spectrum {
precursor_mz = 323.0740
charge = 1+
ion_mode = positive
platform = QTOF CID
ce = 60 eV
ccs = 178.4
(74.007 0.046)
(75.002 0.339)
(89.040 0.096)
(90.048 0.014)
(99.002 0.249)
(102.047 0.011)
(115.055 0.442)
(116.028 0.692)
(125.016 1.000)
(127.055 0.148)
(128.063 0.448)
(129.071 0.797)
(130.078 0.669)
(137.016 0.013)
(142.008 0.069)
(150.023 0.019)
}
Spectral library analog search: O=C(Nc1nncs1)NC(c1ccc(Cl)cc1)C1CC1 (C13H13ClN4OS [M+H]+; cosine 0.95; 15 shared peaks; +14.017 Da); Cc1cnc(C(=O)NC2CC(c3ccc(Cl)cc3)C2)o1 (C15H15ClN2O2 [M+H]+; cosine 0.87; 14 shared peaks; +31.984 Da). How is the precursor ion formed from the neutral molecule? [M+H]+. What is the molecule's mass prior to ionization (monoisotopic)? 322.0655. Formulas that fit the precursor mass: C14H15ClN4OS (+3.8 ppm), C16H12F2O5 (+4.5 ppm), C7H20FN4O3PS2 (-9.7 ppm), C7H11F5N6OS (+9.9 ppm); 89 CHNOPSFCl formulas within 10 ppm. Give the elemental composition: C14H15ClN4OS. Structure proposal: Cc1nnc(NC(=O)NC(c2ccc(Cl)cc2)C2CC2)s1.
